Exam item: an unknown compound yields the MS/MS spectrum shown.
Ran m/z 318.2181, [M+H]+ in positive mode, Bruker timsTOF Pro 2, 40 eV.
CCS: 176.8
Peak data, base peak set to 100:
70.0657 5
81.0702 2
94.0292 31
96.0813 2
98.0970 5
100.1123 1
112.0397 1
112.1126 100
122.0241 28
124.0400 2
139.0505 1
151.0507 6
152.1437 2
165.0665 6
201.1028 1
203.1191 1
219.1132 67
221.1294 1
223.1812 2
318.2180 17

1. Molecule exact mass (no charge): 317.2103
2. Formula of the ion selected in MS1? C18H28N3O2+
3. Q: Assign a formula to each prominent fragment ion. 219.1132 C12H15N2O2+; 165.0665 C8H9N2O2+; 151.0507 C7H7N2O2+; 122.0241 C6H4NO2+; 112.1126 C7H14N+; 98.0970 C6H12N+; 94.0292 C5H4NO+; 70.0657 C4H8N+
4. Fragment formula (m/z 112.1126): C7H14N+
5. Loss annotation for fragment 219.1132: C6H13N
6. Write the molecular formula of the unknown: C18H27N3O2
7. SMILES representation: CC1CCN(CC2CCCN(C(=O)c3cc(O)ccn3)C2)CC1
